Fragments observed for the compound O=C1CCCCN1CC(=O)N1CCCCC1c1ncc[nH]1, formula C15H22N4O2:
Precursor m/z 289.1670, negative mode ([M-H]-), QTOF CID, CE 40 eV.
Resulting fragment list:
150.1030|100 = C8H12N3-
133.0765|51 = C8H9N2-
155.0830|40 = C7H11N2O2-
117.0453|28 = C7H5N2-
106.0539|15 = C6H6N2-
148.0875|4 = C8H10N3-
108.0627|2
